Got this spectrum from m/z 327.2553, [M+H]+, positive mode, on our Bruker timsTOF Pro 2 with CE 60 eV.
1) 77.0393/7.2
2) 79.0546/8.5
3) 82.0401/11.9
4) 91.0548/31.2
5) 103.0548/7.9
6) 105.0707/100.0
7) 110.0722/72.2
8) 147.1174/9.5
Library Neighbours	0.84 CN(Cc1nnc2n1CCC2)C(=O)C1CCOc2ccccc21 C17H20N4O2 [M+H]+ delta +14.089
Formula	C20H30N4
Fragments	110.0722 C5H8N3+; 105.0707 C8H9+; 91.0548 C7H7+
Groups	secondary amine, benzene ring
Smiles	CC(C)Cc1ccc(CNC(c2nnc3n2CCC3)C(C)C)cc1
